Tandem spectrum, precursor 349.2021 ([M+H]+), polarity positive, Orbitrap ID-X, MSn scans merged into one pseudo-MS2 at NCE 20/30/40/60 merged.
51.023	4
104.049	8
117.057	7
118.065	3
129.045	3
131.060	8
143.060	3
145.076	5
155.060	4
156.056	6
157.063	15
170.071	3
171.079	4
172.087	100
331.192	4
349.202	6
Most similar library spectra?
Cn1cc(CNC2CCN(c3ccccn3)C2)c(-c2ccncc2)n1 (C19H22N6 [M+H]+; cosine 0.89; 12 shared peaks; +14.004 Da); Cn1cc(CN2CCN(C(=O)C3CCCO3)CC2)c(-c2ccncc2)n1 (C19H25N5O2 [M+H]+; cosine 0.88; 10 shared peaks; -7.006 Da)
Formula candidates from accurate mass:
C21H24N4O (-0.5 ppm), C13H28N6O3S (+1.3 ppm), C13H26ClFN8 (-1.4 ppm), C18H33FOS2 (-2.5 ppm), C18H25FN4O2 (-3.8 ppm); 17 CHNOPSFCl formulas within 5 ppm
Deduce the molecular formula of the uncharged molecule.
C21H24N4O
Interpreted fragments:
172.087 C10H10N3+, 157.063 C9H7N3+, 156.056 C9H6N3+, 117.057 C8H7N+, 104.049 C7H6N+
Resolved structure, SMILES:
Cn1cc(CNCC2(O)CCCc3ccccc32)c(-c2ccncc2)n1
